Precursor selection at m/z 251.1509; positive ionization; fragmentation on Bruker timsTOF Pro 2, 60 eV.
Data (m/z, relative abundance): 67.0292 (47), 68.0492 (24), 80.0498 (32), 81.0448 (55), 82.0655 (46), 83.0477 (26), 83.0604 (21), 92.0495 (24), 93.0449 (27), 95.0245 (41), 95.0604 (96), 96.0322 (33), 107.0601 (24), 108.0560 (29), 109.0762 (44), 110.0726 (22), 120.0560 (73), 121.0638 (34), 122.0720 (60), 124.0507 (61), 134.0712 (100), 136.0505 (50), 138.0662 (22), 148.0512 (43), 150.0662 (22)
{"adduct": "[M+H]+", "formula": "C12H18N4O2", "smiles": "CCOc1cncc(NC2CCC(=O)N(C)C2)n1", "name": "5-[(6-ethoxypyrazin-2-yl)amino]-1-methylpiperidin-2-one"}
